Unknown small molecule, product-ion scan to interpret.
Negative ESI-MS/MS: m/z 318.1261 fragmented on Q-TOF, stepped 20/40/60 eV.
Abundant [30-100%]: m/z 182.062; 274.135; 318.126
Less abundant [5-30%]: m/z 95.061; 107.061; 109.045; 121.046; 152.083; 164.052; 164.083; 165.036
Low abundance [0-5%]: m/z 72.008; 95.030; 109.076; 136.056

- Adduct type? [M-H]-
- Molecular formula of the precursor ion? C16H17FN3O3-
- Write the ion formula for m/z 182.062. C9H9FNO2-
- Neutral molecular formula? C16H18FN3O3
- Ring/double-bond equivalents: 9
- Functional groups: carboxylic acid, amide, benzene ring, pyrazole, aryl fluoride
- Resolved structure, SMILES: c1cc(F)ccc1CC(NC(=O)Cn1nc(C)cc1C)C(=O)O
- Molecule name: 2-[2-(3,5-dimethyl-1H-pyrazol-1-yl)acetamido]-3-(4-fluorophenyl)propanoic acid
